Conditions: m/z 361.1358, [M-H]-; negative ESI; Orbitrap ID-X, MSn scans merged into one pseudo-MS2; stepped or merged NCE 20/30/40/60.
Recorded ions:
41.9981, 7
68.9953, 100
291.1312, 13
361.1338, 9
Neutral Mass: 362.1429
Formula: C14H20F6N2O2
Fragments: 291.1312 C11H17F6N2-, 68.9953 CF3-, 41.9981 CNO-
Groups: amide, trifluoromethyl
Smiles: CC1(C)CC(NC(=O)C(F)(F)F)CC(C)(CNC(=O)C(F)(F)F)C1
